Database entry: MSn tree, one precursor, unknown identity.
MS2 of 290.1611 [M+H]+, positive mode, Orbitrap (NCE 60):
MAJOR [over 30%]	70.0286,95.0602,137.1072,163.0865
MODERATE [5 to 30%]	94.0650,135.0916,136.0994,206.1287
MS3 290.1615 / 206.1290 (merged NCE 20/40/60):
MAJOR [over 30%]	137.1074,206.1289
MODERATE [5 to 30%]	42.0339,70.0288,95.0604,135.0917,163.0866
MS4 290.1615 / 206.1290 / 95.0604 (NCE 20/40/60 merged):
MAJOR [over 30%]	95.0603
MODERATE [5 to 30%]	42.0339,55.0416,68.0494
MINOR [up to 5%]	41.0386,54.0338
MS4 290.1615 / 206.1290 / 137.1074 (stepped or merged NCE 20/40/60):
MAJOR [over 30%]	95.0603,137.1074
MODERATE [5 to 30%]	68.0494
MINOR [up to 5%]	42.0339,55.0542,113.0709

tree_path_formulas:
C14H20N5O2+, minus C3H4N2O gives C11H16N3O+, minus C6H9NO gives C5H7N2+
C14H20N5O2+, minus C3H4N2O gives C11H16N3O+, minus C3H3NO gives C8H13N2+
Give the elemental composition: C14H19N5O2. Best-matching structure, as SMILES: Cc1noc(C(C)NC(=O)c2c3c(nn2C)CCCC3)n1.
